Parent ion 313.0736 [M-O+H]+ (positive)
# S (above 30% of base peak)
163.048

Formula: C13H11F3N4OS
Fragments: 163.048 C6H6F3N2+
Smiles: O=S(Cc1nccn1CC(F)(F)F)c1nc2ccccc2[nH]1
Name: 2-{[1-(2,2,2-trifluoroethyl)-1H-imidazol-2-yl]methanesulfinyl}-1H-1,3-benzodiazole
Instrument: Bruker timsTOF Pro 2
Collision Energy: 40 eV
Ccs: 162.8
